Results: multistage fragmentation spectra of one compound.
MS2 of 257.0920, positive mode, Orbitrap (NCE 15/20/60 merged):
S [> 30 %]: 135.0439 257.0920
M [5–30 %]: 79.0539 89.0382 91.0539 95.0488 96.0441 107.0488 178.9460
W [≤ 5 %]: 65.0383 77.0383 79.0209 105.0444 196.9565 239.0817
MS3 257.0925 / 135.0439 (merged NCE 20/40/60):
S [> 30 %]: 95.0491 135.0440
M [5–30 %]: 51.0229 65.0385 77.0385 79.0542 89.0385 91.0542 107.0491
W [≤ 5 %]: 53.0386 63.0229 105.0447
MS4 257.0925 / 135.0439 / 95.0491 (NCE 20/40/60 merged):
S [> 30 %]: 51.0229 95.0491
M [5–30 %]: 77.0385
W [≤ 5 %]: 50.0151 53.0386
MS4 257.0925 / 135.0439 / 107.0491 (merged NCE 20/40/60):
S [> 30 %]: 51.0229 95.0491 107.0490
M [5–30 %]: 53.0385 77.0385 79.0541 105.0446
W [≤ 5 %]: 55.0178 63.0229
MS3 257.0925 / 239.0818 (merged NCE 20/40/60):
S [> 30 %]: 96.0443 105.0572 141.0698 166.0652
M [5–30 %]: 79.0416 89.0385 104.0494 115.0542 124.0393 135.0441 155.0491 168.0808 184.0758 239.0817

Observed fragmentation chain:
C14H13N2O3+, minus C6H6N2O gives C8H7O2+, minus C2O gives C6H7O+
C14H13N2O3+, minus C6H6N2O gives C8H7O2+, minus CO gives C7H7O+
C14H13N2O3+, minus H2O gives C14H11N2O2+
- PRECURSOR_TYPE: [M+H]+
- Determine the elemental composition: C14H12N2O3
- Tentative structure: O=C(O)c1cccc(CNC(=O)c2ccccn2)c1
